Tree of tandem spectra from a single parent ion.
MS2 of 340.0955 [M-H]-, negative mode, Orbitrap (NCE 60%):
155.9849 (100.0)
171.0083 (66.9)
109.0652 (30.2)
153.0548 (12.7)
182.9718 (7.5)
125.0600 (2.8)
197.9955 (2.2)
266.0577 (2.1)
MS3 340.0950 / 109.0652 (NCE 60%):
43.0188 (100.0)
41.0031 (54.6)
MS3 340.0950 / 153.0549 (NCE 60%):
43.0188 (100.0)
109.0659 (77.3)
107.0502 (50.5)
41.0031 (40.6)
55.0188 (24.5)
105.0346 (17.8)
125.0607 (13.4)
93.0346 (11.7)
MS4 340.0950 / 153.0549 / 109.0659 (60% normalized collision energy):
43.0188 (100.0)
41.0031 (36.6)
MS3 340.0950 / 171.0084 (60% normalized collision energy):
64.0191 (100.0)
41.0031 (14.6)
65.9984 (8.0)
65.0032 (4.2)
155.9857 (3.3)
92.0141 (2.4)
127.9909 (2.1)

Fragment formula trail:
C16H19ClNO5-, minus C9H10ClNO4 gives C7H9O-
C16H19ClNO5-, minus C8H10ClNO2 gives C8H9O3-, minus CO2 gives C7H9O-
Elemental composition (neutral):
C16H20ClNO5
Elucidated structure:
COc1cc(NC(=O)C2CCCCC2C(=O)O)c(OC)cc1Cl
